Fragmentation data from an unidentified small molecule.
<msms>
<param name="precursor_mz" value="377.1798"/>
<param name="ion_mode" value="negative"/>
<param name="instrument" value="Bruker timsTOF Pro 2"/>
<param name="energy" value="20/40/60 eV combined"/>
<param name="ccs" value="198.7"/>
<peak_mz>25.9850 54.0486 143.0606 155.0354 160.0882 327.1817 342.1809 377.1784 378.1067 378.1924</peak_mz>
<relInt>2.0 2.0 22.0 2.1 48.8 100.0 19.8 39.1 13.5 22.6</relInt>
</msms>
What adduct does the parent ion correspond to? [M-H]-
Which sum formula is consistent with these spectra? C19H24F2N4O2
Structure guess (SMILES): CC(NC(=O)CNC(=O)C1CCCCC1)c1nc2ccccc2n1C(F)F
